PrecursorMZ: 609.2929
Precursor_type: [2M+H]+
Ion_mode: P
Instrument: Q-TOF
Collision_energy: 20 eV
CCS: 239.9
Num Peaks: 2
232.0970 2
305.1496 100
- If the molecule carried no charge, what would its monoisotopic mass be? 304.1423
- What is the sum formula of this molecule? C16H20N2O4
- What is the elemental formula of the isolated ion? C32H41N4O8+
- Structure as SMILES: CC(=O)N(C)C1CCN(C(=O)c2ccc(C(=O)O)cc2)CC1
